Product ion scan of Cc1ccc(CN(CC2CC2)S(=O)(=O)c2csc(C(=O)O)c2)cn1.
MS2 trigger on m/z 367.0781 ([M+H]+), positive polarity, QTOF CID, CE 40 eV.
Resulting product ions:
93.058: 10; 106.066: 11; 107.073: 28; 108.081: 35; 121.077: 34; 133.077: 3; 135.092: 100; 175.123: 40; 247.054: 3; 295.021: 5; 313.032: 18; 367.079: 6
